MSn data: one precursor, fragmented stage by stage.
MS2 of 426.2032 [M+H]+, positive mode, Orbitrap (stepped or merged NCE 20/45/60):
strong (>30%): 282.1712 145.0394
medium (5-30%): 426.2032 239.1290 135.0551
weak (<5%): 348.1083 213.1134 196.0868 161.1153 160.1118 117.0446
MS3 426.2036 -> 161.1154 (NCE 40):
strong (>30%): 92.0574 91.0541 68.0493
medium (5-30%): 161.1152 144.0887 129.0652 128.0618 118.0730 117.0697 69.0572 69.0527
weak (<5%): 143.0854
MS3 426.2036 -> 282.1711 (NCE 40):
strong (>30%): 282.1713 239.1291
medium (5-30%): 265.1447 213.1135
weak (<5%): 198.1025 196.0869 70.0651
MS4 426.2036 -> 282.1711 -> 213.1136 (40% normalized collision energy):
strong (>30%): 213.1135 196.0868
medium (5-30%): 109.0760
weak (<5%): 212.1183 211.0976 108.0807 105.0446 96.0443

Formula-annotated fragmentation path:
C24H24N7O+ -(C8H4N2O)-> C16H20N5+ -(C4H7N)-> C12H13N4+
1. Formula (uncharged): C24H23N7O
2. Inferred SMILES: O=C(c1ccc2nc[nH]c2c1)N1CCN(c2nc(-c3ccccn3)nc3c2CCC3)CC1
